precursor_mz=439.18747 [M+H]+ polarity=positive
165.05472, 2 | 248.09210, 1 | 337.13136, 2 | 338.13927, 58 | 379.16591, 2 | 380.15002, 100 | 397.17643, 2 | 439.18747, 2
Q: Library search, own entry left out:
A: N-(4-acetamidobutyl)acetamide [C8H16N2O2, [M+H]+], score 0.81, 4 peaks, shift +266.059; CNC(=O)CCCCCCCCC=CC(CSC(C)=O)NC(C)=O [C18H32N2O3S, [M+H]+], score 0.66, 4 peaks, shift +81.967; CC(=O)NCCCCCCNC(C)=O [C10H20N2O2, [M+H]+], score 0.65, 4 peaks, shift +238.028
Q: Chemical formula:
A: C24H26N2O6
Q: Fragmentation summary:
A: 380.15002 C22H22NO5+, 338.13927 C20H20NO4+
Q: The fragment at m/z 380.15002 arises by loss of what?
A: C2H5NO
Q: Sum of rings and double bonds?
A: 13
Q: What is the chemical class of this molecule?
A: Organoheterocyclic compounds > Benzodioxoles
Q: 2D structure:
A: c12c(OC)cc(CC(=CNC(C)=O)N(CC(=O)Cc3ccccc3)C(C)=O)cc1OCO2
Q: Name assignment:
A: Brasiliamide A
Q: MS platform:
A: Orbitrap ID-X
Q: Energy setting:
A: NCE 15
